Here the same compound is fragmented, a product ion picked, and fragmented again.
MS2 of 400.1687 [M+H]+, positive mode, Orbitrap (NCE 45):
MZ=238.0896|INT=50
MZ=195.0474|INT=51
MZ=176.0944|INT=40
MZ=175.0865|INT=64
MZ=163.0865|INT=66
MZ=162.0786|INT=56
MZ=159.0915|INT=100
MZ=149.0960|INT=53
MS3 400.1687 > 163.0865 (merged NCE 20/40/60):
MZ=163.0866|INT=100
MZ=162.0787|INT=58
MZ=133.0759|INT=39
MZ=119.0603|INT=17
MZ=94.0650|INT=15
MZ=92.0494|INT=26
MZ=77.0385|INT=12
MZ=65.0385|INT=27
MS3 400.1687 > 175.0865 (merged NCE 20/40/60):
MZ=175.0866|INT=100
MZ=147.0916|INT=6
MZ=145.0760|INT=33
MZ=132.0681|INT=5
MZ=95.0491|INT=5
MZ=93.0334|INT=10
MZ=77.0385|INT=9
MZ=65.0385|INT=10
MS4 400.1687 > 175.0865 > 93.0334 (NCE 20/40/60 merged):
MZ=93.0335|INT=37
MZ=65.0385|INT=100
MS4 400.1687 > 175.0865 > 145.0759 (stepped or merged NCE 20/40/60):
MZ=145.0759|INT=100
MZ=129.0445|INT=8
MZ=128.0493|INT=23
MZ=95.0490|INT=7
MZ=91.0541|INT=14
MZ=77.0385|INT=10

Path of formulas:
C21H26N3O3S+ -(C12H15NO2S)-> C9H11N2O+
C21H26N3O3S+ -(C11H15NO2S)-> C10H11N2O+ -(CH2O)-> C9H9N2+
- Which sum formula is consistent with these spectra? C21H25N3O3S
- Can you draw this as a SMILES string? Cc1nn(CCNS(=O)(=O)c2ccc3c(c2)CCCC3)c(C)c1-c1ccco1
